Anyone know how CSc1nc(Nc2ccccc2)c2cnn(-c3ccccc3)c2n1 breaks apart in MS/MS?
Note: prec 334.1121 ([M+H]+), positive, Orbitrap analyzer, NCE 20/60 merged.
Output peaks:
334.1120:100 286.1086:11 261.1130:7 244.0867:16 210.0773:3 168.0556:3 158.0711:5 156.0554:4 143.0603:6 141.0446:6 131.0602:3 129.0446:8 105.0446:4 95.0490:12 93.0571:3 77.0384:3
